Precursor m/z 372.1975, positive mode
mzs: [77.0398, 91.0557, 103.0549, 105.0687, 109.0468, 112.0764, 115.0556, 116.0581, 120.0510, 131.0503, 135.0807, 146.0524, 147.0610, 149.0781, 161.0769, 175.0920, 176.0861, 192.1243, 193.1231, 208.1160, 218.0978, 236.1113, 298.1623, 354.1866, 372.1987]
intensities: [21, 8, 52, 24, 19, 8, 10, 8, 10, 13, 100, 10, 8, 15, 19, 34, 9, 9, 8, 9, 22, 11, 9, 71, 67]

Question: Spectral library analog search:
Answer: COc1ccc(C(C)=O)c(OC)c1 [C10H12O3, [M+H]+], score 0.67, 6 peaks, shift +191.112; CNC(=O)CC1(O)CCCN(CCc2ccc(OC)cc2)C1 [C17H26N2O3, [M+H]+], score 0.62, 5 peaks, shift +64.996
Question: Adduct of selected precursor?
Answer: [M+H]+
Question: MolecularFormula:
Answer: C22H26FNO3
Question: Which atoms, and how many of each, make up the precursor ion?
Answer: C22H27FNO3+
Question: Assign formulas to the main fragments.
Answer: 354.1866 C22H25FNO2+, 218.0978 C13H13FNO+, 175.0920 C12H12F+, 161.0769 C11H10F+, 149.0781 C10H10F+, 135.0807 C9H11O+, 109.0468 C7H6F+, 105.0687 C8H9+
Question: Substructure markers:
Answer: 109.0468 = fluorobenzyl
Question: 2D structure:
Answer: COC(Cc1ccccc1)C(=O)N1CCC(O)(Cc2cccc(F)c2)CC1
Question: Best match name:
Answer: 1-{4-[(3-fluorophenyl)methyl]-4-hydroxypiperidin-1-yl}-2-methoxy-3-phenylpropan-1-one
Question: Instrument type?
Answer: Bruker timsTOF Pro 2
Question: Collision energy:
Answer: 20/40/60 eV combined
Question: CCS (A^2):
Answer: 268.6
